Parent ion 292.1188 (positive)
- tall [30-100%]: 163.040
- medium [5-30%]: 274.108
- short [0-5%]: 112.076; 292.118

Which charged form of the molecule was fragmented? [M+H]+. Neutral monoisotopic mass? 291.1107. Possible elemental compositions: C6H19F2N7S2 (+1.3 ppm), C15H17NO5 (+2.9 ppm), C9H19F2NO7 (-4.9 ppm), C10H17F4NO4 (+7.4 ppm), C7H20Cl2FN7 (-8.9 ppm); 29 CHNOPSFCl formulas within 10 ppm. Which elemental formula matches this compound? C15H17NO5. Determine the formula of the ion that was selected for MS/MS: C15H18NO5+. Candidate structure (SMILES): O=C(NC1CCCC1C(=O)O)c1ccc2c(c1)OCCO2. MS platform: Bruker timsTOF Pro 2. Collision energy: 20 eV. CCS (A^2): 165.8.
